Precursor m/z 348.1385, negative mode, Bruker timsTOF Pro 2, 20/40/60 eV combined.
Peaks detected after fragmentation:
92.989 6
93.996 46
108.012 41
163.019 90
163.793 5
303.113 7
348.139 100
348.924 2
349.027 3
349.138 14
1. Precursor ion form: [M-H]-
2. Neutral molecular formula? C17H23N3O3S
3. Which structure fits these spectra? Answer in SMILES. CNS(=O)(=O)CCNC(=O)N1C2C=C(c3ccccc3)CC1CC2
